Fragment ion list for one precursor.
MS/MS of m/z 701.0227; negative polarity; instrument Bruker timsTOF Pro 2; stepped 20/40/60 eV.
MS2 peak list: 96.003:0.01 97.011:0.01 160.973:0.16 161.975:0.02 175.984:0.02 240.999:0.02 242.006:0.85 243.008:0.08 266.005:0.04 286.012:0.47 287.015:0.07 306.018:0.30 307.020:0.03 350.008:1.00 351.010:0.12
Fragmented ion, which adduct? [2M-H]-. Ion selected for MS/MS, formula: C22H21F4N6O8S4-. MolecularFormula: C11H11F2N3O4S2. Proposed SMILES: c1(C(=O)O)cc(S(=O)(=O)Nc2ccn(CC(F)F)n2)c(C)s1.
